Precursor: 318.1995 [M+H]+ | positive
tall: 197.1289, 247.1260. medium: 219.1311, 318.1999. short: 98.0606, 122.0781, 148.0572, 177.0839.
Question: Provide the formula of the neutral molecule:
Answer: C15H25F2N3O2
Question: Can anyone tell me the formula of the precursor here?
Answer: C15H26F2N3O2+
Question: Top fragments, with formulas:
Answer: 247.1260 C11H17F2N2O2+, 219.1311 C10H17F2N2O+, 197.1289 C10H17N2O2+, 122.0781 C5H10F2N+
Question: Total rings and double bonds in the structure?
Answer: 4
Question: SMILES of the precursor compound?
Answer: CC(C)(CNC(=O)N1CCCC1C(F)F)C(=O)N1CCCC1
Question: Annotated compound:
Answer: (2S)-2-(difluoromethyl)-N-[2,2-dimethyl-3-oxo-3-(pyrrolidin-1-yl)propyl]pyrrolidine-1-carboxamide
Question: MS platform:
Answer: Bruker timsTOF Pro 2
Question: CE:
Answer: 20 eV
Question: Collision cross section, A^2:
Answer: 172.8
